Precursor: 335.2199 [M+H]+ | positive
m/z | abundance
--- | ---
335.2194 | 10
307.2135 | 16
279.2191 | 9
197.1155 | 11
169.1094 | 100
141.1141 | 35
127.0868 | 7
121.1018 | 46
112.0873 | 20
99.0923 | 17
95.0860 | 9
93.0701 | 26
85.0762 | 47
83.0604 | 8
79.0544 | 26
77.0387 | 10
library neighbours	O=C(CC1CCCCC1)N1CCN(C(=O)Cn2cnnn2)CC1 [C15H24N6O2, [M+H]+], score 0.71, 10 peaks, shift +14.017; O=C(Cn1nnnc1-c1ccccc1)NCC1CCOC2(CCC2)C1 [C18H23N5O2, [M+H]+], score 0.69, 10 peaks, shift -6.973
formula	C16H26N6O2
precursor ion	C16H27N6O2+
fragments	121.1018 C9H13+; 99.0923 C5H11N2+; 93.0701 C7H9+; 85.0762 C4H9N2+; 79.0544 C6H7+
smiles	O=C(CCC1CCCCC1)N1CCN(C(=O)Cn2cnnn2)CC1
name	3-cyclohexyl-1-{4-[2-(1H-1,2,3,4-tetrazol-1-yl)acetyl]piperazin-1-yl}propan-1-one
instrument	Bruker timsTOF Pro 2
collision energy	20/40/60 eV combined
ccs	180.3
